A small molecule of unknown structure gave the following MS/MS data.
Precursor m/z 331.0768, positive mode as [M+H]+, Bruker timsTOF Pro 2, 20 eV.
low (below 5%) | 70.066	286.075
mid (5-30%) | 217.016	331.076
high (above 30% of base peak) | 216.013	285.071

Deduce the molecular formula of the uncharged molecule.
C13H15FN2O5S
Annotated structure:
CNS(=O)(=O)c1cc(C(=O)N2CCCC2C(=O)O)ccc1F
